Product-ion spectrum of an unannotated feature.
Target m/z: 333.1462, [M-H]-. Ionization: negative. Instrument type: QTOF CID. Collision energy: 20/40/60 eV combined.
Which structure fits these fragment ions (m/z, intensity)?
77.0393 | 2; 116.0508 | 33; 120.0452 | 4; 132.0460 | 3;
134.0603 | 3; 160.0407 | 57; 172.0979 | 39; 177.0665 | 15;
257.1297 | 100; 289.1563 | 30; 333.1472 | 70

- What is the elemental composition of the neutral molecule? C17H22N2O5
- Structural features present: carboxylic acid; amide; methoxy; benzene ring; piperidine
- Structure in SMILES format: C1(COC)(C(=O)O)CCCN(C(=O)CNC(=O)c2ccccc2)C1
- What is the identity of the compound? 3-(methoxymethyl)-1-[2-(phenylformamido)acetyl]piperidine-3-carboxylic acid
